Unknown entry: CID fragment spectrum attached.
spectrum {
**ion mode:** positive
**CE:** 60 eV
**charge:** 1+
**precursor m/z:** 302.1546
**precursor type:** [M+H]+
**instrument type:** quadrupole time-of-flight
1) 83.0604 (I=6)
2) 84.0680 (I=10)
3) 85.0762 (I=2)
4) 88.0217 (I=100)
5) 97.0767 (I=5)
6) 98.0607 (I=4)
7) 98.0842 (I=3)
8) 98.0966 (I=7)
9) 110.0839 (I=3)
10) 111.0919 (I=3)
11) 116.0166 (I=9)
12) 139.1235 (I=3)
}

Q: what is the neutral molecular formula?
C13H23N3O3S
In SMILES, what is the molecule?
CCC(O)CN1CCN(C(=O)CN2CSCC2=O)CC1
Name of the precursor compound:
3-{2-[4-(2-hydroxybutyl)piperazin-1-yl]-2-oxoethyl}-1,3-thiazolidin-4-one
